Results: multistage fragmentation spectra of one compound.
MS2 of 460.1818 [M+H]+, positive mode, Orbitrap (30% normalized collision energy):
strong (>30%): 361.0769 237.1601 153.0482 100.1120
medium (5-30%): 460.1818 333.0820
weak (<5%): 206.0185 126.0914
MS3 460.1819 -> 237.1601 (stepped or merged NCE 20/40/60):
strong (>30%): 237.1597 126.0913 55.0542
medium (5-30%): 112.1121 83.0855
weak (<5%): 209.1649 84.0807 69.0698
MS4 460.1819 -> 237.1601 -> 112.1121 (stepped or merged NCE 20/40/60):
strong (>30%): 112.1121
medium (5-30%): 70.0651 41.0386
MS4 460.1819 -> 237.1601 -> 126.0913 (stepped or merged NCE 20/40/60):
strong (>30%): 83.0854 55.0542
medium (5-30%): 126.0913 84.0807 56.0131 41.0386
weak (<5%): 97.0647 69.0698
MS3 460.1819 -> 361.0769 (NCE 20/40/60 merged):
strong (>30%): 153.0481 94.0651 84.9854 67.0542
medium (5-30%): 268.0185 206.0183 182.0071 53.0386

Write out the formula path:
C22H27FN5O3S+ -(C9H6FN3OS)-> C13H21N2O2+ -(C6H7NO2)-> C7H14N+
C22H27FN5O3S+ -(C9H6FN3OS)-> C13H21N2O2+ -(C6H9NO)-> C7H12NO+
C22H27FN5O3S+ -(C6H13N)-> C16H14FN4O3S+
{"formula": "C22H26FN5O3S", "smiles": "CC1CCN(C(=O)C2CCCN(C(=O)c3nnc(C(=O)Nc4ccc(F)cc4)s3)C2)CC1"}
